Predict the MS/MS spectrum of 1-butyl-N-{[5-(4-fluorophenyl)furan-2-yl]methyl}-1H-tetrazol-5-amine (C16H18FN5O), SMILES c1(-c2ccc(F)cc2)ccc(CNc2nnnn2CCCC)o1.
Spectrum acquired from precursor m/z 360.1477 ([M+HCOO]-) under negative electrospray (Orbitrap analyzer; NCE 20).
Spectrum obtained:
strong (30-100%): 42.0092, 314.1423
medium (5-30%): 44.9976
